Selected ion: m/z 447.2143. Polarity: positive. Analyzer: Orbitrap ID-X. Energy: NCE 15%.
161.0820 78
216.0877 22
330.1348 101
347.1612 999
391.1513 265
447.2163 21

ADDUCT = [M+H]+
FORMULA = C24H26N6O3
FRAGMENTS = 391.1513 C20H19N6O3+; 347.1612 C19H19N6O+; 330.1348 C19H16N5O+; 161.0820 C8H9N4+
SMILES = CC(C)(C)OC(=O)NC(Cc1c[nH]c2ccccc12)C(=O)NNc1ncnc2ccccc12
